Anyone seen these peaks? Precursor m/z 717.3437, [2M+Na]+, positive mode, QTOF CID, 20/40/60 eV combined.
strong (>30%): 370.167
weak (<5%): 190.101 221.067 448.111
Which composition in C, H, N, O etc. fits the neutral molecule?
C17H22FN5O2
